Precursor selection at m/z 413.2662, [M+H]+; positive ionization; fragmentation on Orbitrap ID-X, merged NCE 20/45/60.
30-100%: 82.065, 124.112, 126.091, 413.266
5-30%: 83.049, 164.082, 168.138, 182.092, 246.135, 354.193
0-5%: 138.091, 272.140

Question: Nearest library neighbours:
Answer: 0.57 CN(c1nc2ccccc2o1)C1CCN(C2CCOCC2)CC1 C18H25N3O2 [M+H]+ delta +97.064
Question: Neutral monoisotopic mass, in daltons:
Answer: 412.2587
Question: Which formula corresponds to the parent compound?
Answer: C22H32N6O2
Question: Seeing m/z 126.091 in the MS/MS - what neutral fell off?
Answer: C15H21N5O
Question: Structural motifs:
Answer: amide; tertiary amine; piperidine; pyrazole
Question: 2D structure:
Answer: CC(C)N1CCC(CC(=O)N2CCc3c(c(-c4nc(C5CC5)no4)nn3C)C2)CC1
